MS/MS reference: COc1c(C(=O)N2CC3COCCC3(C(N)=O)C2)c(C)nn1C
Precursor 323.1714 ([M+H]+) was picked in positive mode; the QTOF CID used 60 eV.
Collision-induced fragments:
(138.0431, 100%)[C6H6N2O2+] (153.0662, 43%)[C7H9N2O2+] (93.0452, 17%)[C5H5N2+] (81.0695, 13%)[C6H9+] (137.0343, 11%)[C6H5N2O2+] (66.0333, 7%)[C4H4N+] (82.0641, 6%)[C5H8N+] (67.0556, 6%)[C5H7+] (110.0630, 6%) (139.0530, 6%) (69.0426, 5%) (130.0643, 5%) (82.0288, 5%)[C4H4NO+] (67.0443, 5%) (71.0603, 4%)
Ion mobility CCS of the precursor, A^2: 174.0
